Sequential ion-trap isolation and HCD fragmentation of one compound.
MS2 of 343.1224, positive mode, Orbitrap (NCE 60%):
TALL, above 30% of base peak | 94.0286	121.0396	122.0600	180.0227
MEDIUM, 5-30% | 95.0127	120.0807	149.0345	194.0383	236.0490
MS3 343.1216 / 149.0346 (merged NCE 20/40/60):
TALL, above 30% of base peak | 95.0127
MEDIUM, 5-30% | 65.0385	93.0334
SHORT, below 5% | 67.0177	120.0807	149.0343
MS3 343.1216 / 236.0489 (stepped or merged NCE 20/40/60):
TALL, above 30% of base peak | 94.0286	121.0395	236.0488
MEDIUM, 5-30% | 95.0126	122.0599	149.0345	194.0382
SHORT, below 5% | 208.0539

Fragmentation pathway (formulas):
C17H19N4O2S+, minus C7H9N gives C10H10N3O2S+
What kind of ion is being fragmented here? [M+H]+. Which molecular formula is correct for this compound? C17H18N4O2S. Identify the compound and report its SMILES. C(C)n1c(SCC(=O)Nc2ccccc2C)nnc1-c1ccco1.
